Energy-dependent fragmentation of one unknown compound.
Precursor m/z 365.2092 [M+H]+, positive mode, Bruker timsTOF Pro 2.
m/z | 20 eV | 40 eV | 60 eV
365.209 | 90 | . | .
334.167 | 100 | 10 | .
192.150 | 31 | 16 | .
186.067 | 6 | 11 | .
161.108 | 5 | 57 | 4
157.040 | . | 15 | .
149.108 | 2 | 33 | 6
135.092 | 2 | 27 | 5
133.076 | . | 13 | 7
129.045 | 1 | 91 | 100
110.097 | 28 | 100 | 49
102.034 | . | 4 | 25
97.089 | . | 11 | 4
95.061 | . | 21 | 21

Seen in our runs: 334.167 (C19H20N5O+) tops the low-energy scan, 129.045 (C8H5N2+) tops the high-energy scan.
- Elemental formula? C20H24N6O
- What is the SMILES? CN1CCCC(CNC(=O)c2cnc3ccccc3n2)C1c1ccnn1C
